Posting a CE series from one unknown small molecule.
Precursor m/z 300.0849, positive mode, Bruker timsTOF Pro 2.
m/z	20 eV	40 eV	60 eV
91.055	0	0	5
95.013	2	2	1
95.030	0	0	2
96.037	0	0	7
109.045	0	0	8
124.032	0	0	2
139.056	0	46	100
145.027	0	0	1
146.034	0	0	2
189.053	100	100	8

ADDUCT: [M+H]+
FRAGMENTS: 189.053 C9H8F3O+
FORMULA: C14H12F3NO3
NAME: N-[2,2,2-trifluoro-1-(4-methoxyphenyl)ethyl]furan-2-carboxamide
SMILES: COc1ccc(C(NC(=O)c2ccco2)C(F)(F)F)cc1
